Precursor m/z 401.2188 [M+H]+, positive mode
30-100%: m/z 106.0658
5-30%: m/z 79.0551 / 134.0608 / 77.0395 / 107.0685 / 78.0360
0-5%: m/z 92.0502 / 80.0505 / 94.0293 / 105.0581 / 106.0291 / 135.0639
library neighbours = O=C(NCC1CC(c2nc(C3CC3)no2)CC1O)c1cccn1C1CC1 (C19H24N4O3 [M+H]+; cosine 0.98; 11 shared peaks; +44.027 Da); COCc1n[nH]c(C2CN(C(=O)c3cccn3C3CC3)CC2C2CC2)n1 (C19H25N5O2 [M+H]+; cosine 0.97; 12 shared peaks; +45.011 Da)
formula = C21H28N4O4
precursor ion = C21H29N4O4+
smiles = CCOC1(c2nc(C3CCCO3)no2)CCN(C(=O)c2cccn2C2CC2)CC1
instrument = Bruker timsTOF Pro 2
collision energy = 60 eV
ccs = 188.3
